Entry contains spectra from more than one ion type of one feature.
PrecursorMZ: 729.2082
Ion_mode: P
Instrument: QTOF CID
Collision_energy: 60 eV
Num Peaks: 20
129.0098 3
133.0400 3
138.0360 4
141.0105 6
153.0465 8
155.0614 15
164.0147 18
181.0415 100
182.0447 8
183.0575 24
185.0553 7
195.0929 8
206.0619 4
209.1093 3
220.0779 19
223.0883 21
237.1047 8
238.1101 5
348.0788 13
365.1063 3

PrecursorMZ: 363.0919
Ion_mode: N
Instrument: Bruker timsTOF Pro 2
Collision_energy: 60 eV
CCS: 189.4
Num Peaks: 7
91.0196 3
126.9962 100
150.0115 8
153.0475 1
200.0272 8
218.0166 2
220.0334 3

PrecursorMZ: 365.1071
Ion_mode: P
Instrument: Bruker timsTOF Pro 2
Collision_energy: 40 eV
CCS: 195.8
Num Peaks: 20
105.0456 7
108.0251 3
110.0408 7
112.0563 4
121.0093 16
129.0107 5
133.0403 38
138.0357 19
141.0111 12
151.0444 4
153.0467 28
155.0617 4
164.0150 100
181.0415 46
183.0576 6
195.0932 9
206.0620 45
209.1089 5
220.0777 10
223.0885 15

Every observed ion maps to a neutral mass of 364.1005 from 729.2082 as [2M+H]+, 364.0992 from 363.0919 as [M-H]-, 364.0998 from 365.1071 as [M+H]+.
Neutral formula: C18H18ClFN2O3. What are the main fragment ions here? from the [M+H]+ precursor, 206.0620 C11H9FNO2+; 181.0415 C10H10ClO+; 164.0150 C8H3FNO2+; 153.0467 C9H10Cl+; 138.0357 C7H5FNO+. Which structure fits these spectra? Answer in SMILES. CC(C)C(Oc1ccc(Cl)cc1)C(=O)Nc1ccc(F)c(C(N)=O)c1. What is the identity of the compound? 5-[2-(4-chlorophenoxy)-3-methylbutanamido]-2-fluorobenzamide.
